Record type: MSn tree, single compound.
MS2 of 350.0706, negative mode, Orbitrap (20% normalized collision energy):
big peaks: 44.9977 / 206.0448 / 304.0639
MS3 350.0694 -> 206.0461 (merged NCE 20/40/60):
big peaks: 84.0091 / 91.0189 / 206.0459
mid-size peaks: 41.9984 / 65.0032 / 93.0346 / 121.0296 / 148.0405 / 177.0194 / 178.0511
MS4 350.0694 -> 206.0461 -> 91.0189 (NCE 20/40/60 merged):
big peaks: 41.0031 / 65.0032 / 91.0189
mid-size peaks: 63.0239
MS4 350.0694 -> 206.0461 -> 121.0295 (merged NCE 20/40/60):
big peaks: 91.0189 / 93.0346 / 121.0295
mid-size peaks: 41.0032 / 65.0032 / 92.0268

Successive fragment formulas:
C16H16NO6S- -(C6H8O2S)-> C10H8NO4- -(C4H5NO3)-> C6H3O-
C16H16NO6S- -(C6H8O2S)-> C10H8NO4- -(C3H3NO2)-> C7H5O2-
What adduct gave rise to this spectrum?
[M+HCOO]-
What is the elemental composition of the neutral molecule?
C15H15NO4S
Suggested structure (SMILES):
Cc1ccsc1C(O)CNC(=O)c1ccc2c(c1)OCO2
